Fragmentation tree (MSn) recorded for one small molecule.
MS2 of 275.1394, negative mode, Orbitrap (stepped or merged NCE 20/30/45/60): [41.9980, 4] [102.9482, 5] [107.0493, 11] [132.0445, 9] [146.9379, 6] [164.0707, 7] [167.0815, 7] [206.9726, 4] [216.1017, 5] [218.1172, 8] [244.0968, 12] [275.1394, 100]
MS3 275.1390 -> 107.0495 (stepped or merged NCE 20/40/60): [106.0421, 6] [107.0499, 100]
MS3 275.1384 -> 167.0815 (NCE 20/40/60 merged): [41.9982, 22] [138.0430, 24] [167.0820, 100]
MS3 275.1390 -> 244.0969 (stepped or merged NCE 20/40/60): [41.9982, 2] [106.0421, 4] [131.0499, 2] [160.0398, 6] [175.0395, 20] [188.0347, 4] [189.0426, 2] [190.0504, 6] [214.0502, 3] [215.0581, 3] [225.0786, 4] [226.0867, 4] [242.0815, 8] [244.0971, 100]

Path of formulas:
C15H19N2O3- -(C8H12N2O2)-> C7H7O-
C15H19N2O3- -(C7H8O)-> C8H11N2O2-
C15H19N2O3- -(CH5N)-> C14H14NO3-
1. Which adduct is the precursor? [M-H]-
2. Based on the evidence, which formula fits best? C15H20N2O3
3. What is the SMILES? C1CCN(C(=O)c2ccc(C)c(O)c2)C(C(=O)NC)C1
